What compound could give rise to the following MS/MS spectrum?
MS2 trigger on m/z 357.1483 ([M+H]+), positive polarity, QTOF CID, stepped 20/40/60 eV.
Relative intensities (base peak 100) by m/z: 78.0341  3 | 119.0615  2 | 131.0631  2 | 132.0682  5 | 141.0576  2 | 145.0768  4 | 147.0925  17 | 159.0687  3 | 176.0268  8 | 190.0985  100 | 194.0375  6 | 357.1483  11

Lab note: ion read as [M+H]+, so M = 357.1483 - 1.0073 = 356.1410 Da.
Entry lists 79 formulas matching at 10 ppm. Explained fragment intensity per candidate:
C14H18F2N6O3 +0.5 ppm, 100%
C19H21ClN4O +1.8 ppm, 100%
C18H21N4O2P +2.3 ppm, 100%
C19H21ClN4O or C14H18F2N6O3? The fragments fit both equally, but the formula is C19H21ClN4O (+1.8 ppm, RDBE 11).
Top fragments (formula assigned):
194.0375 C10H9ClNO+, loss of C9H13N3
176.0268 C10H7ClN+, loss of C9H15N3O
147.0925 C9H11N2+, loss of C10H11ClN2O
145.0768 C9H9N2+, loss of C10H13ClN2O
132.0682 C8H8N2+, loss of C11H14ClN2O
Cleaved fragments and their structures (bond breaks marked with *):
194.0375 *C(=O)N1CCc2ccc(Cl)cc2C1
147.0925 *C1CCN(c2ccccn2)C1
145.0768 *C1CCN(c2ccccn2)C1
132.0682 *CCN(C*)c1ccccn1
Matched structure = 7-chloro-N-[1-(pyridin-2-yl)pyrrolidin-3-yl]-1,2,3,4-tetrahydroisoquinoline-2-carboxamide, C19H21ClN4O, O=C(NC1CCN(c2ccccn2)C1)N1CCc2ccc(Cl)cc2C1
